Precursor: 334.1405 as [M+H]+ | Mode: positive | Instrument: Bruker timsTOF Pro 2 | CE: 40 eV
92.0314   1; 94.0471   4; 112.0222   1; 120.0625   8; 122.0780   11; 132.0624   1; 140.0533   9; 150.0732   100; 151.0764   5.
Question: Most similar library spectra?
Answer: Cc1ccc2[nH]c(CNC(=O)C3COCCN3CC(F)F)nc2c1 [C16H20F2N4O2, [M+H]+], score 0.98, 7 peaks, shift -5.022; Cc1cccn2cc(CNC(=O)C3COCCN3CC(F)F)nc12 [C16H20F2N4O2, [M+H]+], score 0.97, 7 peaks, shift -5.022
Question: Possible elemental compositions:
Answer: C13H26ClF2NO2S (-2.6 ppm), C14H24NO6P (-2.7 ppm), C14H21F2N3O2S (+2.9 ppm), C11H20ClF4N5 (-3.3 ppm), C16H20ClN5O (-7.2 ppm); 53 CHNOPSFCl formulas within 10 ppm
Question: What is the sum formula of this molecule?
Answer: C14H21F2N3O2S
Question: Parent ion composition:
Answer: C14H22F2N3O2S+
Question: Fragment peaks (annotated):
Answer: 150.0732 C6H10F2NO+, 140.0533 C7H10NS+, 122.0780 C5H10F2N+, 120.0625 C5H8F2N+, 94.0471 C3H6F2N+
Question: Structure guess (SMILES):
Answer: n1c(C)csc1C(CC)NC(=O)C1COCCN1CC(F)F
